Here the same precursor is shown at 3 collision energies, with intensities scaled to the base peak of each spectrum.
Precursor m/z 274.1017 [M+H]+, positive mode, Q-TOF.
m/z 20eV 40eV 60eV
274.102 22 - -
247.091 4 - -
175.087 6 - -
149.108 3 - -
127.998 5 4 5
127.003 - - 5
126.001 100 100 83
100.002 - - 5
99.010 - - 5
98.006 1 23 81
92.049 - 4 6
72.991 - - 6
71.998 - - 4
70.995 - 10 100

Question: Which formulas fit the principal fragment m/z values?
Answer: 126.001 C5H4NOS+; 98.006 C4H4NS+
Question: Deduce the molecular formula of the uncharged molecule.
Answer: C14H15N3OS
Question: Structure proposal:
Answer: Cc1ncsc1C(=O)N(Cc1ccccn1)C1CC1
Question: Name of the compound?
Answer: N-cyclopropyl-4-methyl-N-[(pyridin-2-yl)methyl]-1,3-thiazole-5-carboxamide
